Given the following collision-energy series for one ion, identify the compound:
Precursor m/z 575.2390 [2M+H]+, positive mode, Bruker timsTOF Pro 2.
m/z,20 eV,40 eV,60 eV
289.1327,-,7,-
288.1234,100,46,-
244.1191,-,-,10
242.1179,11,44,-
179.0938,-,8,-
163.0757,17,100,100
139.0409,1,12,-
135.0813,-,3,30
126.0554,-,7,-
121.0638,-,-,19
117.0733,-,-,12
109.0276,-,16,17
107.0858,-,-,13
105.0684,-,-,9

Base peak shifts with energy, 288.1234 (C16H18NO4+) first, then 163.0757 (C10H11O2+) at the top of the ramp.
FORMULA: C16H17NO4
SMILES: Cc1ccc(C(=O)NC(C(=O)O)c2ccc(C)c(C)c2)o1
NAME: 2-(3,4-dimethylphenyl)-2-[(5-methylfuran-2-yl)formamido]acetic acid
